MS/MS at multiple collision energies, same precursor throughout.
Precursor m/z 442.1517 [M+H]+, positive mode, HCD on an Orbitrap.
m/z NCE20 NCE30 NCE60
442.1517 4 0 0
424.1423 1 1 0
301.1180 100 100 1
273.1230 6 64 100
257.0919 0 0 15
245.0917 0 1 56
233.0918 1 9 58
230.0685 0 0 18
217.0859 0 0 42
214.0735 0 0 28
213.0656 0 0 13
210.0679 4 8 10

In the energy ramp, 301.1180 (C16H17N2O4+) starts as the base peak and 273.1230 (C15H17N2O3+) ends as it.
1. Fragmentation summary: 301.1180 C16H17N2O4+, 273.1230 C15H17N2O3+, 257.0919 C14H13N2O3+, 245.0917 C13H13N2O3+, 233.0918 C12H13N2O3+, 213.0656 C12H9N2O2+, 210.0679 C11H13ClNO+
2. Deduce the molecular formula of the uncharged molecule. C23H24ClN3O4
3. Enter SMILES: COc1ccc(-c2ccc(=O)n(CCCC(=O)Nc3cccc(Cl)c3C)n2)cc1OC
